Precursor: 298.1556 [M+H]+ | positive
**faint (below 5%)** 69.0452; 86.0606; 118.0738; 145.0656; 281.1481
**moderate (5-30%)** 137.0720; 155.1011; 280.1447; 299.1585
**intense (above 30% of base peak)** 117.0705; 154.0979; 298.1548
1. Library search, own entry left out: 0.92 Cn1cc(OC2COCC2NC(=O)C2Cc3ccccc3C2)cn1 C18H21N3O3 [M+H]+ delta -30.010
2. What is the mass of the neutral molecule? 297.1477
3. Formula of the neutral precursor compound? C17H19N3O2
4. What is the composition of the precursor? C17H20N3O2+
5. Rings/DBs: 10
6. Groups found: amide; alcohol; benzene ring; pyrazole
7. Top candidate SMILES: O=C(NC1CC(O)C1n1cccn1)C1Cc2ccccc2C1
8. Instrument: Bruker timsTOF Pro 2
9. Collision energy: 20 eV
10. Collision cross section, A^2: 166.3
